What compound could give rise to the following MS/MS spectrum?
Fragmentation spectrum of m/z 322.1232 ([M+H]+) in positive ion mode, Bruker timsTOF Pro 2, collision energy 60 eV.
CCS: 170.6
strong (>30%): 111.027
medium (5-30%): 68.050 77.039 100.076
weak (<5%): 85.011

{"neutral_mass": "321.1147", "precursor_ion": "C15H20N3O3S+", "fragments": "111.027 C6H7S+, 100.076 C5H10NO+, 68.050 C4H6N+", "formula": "C15H19N3O3S", "rdbe": "8", "groups": "amide; methoxy; pyrrolidine; thiophene", "smiles": "O=C(C(C)c1ccsc1)N1CC(OC)CC1c1nc(C)no1", "name": "1-[(2R,4R)-4-methoxy-2-(3-methyl-1,2,4-oxadiazol-5-yl)pyrrolidin-1-yl]-2-(thiophen-3-yl)propan-1-one"}
